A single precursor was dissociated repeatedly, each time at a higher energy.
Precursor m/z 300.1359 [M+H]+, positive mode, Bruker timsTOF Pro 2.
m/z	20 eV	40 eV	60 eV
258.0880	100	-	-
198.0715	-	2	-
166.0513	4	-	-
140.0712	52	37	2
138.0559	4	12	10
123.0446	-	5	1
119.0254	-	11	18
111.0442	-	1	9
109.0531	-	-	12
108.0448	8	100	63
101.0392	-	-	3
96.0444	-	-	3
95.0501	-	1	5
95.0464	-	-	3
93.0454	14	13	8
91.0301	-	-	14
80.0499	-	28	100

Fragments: 258.0880 C13H12N3O3+, 140.0712 C7H10NO2+, 138.0559 C7H8NO2+, 119.0254 C6H3N2O+, 109.0531 C6H7NO+, 108.0448 C6H6NO+, 93.0454 C5H5N2+, 91.0301 C5H3N2+
Formula: C16H17N3O3
Smiles: COc1ccc(NC(=O)c2cc(C#N)c[nH]2)cc1OC(C)C
